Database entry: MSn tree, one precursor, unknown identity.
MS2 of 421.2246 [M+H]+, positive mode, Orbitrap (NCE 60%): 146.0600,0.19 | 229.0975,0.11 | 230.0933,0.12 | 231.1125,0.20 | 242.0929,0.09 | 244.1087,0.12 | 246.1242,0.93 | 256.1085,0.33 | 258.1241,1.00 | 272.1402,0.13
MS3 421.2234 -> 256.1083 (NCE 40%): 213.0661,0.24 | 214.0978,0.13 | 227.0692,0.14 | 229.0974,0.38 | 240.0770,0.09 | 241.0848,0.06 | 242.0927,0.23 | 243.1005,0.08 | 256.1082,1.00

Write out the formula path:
C24H29N4O3+ -(C10H15NO)-> C14H14N3O2+
Q: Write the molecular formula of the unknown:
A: C24H28N4O3
Q: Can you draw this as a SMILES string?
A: COc1cc2nc(C3CC3)nc(N3CCN(c4ccccc4OC)CC3)c2cc1OC
